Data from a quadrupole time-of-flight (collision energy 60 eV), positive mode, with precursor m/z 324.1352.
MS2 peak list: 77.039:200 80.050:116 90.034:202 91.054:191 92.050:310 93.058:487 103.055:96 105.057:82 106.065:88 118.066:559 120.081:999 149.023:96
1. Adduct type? [M+H]+
2. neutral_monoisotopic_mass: 323.1270
3. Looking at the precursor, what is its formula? C18H18N3O3+
4. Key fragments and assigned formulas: 120.081 C8H10N+; 118.066 C8H8N+; 93.058 C6H7N+; 92.050 C6H6N+; 90.034 C6H4N+
5. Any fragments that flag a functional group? 77.039 = phenyl
6. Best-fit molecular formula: C18H17N3O3
7. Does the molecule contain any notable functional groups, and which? ester; benzene ring; pyridine
8. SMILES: Cc1nnc(-c2ccc(C(=O)OCCCc3ccncc3)cc2)o1
